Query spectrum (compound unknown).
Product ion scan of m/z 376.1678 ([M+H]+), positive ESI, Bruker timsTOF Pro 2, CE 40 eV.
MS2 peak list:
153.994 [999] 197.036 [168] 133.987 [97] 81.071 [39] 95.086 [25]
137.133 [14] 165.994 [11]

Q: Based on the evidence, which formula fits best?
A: C17H24F3N3OS
Q: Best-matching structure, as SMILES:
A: CN(Cc1nc(C(F)(F)F)cs1)C(=O)NC1CCCC12CCCCC2
